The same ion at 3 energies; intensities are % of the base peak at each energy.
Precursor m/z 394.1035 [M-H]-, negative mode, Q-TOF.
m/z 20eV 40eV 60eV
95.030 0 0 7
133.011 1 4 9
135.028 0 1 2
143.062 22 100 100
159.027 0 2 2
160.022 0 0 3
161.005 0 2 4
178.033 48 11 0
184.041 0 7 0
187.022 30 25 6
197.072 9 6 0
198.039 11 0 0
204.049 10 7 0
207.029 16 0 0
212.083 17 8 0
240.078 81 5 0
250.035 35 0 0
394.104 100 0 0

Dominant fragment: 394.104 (C21H17FN3O2S-) at low energy, 143.062 (C9H7N2-) at high energy.
For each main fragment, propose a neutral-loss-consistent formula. 250.035 C12H9FNO2S-; 240.078 C13H10N3O2-; 212.083 C12H10N3O-; 207.029 C11H8FOS-; 204.049 C11H10NOS-; 198.039 C9H9FNOS-; 187.022 C11H7OS-; 178.033 C9H8NOS-
Which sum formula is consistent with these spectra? C21H18FN3O2S
Resolved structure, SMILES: O=C(Nc1ccc2ccccc2n1)C1CSC(Cc2ccccc2F)C(=O)N1
